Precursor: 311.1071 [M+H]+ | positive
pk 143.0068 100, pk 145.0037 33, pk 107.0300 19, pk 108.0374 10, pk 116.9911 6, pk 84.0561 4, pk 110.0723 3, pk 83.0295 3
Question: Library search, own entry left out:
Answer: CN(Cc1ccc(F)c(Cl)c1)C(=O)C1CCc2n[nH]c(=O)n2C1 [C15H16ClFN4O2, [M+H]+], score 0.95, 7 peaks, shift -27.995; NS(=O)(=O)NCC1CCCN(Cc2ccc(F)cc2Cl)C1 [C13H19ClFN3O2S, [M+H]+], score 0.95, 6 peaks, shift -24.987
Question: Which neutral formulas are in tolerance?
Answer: C11H19FN2O5S (-0.2 ppm), C14H16ClFN4O (+0.5 ppm), C17H15ClN4 (+4.2 ppm), C12H20FO6P (+5.4 ppm); 56 CHNOPSFCl formulas within 10 ppm
Question: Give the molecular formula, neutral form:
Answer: C14H16ClFN4O
Question: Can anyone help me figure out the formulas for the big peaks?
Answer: 143.0068 C7H5ClF+, 108.0374 C7H5F+, 107.0300 C7H4F+, 84.0561 C3H6N3+
Question: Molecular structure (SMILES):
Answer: Cn1cnnc1C1CN(Cc2cccc(Cl)c2F)CCO1
Question: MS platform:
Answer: Bruker timsTOF Pro 2
Question: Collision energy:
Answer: 60 eV
Question: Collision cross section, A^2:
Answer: 165.4
